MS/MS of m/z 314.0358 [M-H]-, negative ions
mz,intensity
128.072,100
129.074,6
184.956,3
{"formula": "C14H15Cl2NO3", "precursor_ion": "C14H14Cl2NO3-", "fragments": "128.072 C6H10NO2-", "rdbe": "7", "groups": "carboxylic acid, amide, benzene ring, aryl chloride", "name": "1-[2-(3,4-dichlorophenyl)acetamido]cyclopentane-1-carboxylic acid", "smiles": "O=C(Cc1ccc(Cl)c(Cl)c1)NC1(C(=O)O)CCCC1", "instrument": "Bruker timsTOF Pro 2", "collision_energy": "60 eV", "ccs": "177.0"}
